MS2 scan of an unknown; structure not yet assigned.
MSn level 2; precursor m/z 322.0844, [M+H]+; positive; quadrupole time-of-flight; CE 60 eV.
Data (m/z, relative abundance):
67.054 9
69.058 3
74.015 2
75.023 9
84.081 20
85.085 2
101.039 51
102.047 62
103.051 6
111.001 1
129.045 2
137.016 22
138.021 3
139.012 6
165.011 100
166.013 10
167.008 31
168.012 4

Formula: C16H16ClNO4
Smiles: O=C(O)C(CC1CC1)NC(=O)Cc1coc2cc(Cl)ccc12
Name: 2-[2-(6-chloro-1-benzofuran-3-yl)acetamido]-3-cyclopropylpropanoic acid
